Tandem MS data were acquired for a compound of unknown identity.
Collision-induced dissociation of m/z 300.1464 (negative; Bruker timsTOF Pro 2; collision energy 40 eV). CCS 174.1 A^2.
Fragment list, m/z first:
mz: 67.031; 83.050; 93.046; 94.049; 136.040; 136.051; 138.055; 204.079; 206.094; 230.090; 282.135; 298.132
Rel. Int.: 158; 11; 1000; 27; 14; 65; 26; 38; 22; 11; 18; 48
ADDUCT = [M-H]-
NEUTRAL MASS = 301.1539
PRECURSOR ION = C15H18N5O2-
FORMULA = C15H19N5O2
RDBE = 9
SMILES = Cc1nnccc1C(=O)NC1CC(Cn2cccn2)CC1O
